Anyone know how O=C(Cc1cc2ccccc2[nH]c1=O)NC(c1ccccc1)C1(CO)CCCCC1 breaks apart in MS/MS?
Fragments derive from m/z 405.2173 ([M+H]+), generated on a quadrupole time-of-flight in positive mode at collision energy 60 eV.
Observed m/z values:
strong (>30%): 158.0605
medium (5-30%): 91.0542 103.0544 115.0544 117.0700 128.0596 129.0700 130.0655 143.0859
weak (<5%): 77.0384 79.0539 81.0697 186.0549
CCS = 203.7
